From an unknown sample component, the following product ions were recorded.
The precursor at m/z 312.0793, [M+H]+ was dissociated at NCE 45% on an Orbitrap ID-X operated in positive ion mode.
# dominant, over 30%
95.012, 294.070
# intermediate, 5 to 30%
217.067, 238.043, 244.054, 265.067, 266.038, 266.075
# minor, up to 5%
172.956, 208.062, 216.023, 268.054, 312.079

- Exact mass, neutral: 311.0728
- The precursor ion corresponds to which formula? C16H14N3O2S+
- Give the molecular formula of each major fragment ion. 294.070 C16H12N3OS+, 266.075 C15H12N3S+, 266.038 C14H8N3OS+, 265.067 C15H11N3S+, 244.054 C12H10N3OS+, 238.043 C13H8N3S+, 217.067 C11H11N3S+, 95.012 C5H3O2+
- What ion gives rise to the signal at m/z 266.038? C14H8N3OS+
- Neutral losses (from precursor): H2O (water) to 294.070, C3H6O2 (C3H6O2 (methyl acetate or propionic acid)) to 238.043
- Formula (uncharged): C16H13N3O2S
- Count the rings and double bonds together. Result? 12
- Which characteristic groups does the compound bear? amide; thioether; benzene ring; furan; imidazole
- Deduced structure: C1Cn2cc(-c3ccccc3NC(=O)c3ccco3)nc2S1
